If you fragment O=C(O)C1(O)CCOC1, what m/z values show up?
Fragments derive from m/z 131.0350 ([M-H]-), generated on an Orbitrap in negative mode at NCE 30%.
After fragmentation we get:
```text
57.0341=1000 [C3H5O-]
131.0343=879 [C5H7O4-]
85.0290=835 [C4H5O2-]
41.0029=81 [C2HO-]
```
